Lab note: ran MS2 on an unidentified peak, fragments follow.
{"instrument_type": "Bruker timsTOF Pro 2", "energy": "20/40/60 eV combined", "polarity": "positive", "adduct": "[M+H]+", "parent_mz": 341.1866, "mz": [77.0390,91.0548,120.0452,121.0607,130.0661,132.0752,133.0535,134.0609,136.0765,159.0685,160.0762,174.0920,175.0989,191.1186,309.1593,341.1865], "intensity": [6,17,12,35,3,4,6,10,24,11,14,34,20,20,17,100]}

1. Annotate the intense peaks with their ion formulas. 191.1186 C11H15N2O+; 174.0920 C11H12NO+; 136.0765 C8H10NO+
2. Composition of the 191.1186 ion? C11H15N2O+
3. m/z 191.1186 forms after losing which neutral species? C9H10O2
4. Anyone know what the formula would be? C20H24N2O3
5. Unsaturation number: 10
6. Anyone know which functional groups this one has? amide; methoxy; aniline nitrogen; benzene ring; pyrrolidine
7. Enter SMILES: COc1ccccc1N1CCC(NC(=O)C(OC)c2ccccc2)C1
